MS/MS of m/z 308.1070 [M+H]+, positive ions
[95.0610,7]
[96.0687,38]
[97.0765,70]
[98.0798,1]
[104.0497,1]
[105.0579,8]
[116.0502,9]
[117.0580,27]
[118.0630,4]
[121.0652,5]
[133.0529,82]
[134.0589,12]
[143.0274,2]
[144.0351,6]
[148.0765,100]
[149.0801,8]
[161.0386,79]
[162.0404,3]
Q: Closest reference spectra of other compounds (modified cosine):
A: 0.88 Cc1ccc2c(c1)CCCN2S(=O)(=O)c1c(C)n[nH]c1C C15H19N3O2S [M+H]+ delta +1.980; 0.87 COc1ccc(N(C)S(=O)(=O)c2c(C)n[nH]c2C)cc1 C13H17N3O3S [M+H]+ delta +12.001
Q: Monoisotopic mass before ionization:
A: 307.0991
Q: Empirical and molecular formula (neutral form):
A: C14H17N3O3S
Q: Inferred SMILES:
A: COc1ccc2c(c1)CCN2S(=O)(=O)c1c(C)n[nH]c1C
Q: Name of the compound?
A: 1-[(3,5-dimethyl-1H-pyrazol-4-yl)sulfonyl]-5-methoxy-2,3-dihydro-1H-indole
Q: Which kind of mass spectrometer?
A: Bruker timsTOF Pro 2
Q: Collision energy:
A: 40 eV
Q: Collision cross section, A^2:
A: 169.8
